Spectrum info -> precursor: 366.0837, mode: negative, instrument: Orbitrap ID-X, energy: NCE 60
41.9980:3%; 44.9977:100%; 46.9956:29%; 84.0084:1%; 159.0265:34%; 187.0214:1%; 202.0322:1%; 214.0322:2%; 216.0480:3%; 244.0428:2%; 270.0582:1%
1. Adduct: [M+HCOO]-
2. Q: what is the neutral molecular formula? C16H19NO2S2
3. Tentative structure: CSCCC(O)CNC(=O)c1ccc(-c2ccsc2)cc1
4. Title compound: N-[2-hydroxy-4-(methylsulfanyl)butyl]-4-(thiophen-3-yl)benzamide
